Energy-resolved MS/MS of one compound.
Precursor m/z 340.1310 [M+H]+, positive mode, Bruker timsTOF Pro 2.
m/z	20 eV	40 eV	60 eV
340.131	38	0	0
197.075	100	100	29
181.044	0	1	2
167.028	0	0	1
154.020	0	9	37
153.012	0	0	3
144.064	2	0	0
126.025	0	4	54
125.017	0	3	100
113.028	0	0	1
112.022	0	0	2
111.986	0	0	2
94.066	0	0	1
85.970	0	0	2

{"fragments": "126.025 C5H6N2S+, 125.017 C5H5N2S+", "formula": "C13H20F3N3O2S", "smiles": "FC(F)(F)C(O)CN(C)C(=O)Nc1sc(C)nc1CC(C)C", "name": "3-methyl-1-[2-methyl-4-(2-methylpropyl)-1,3-thiazol-5-yl]-3-(3,3,3-trifluoro-2-hydroxypropyl)urea"}
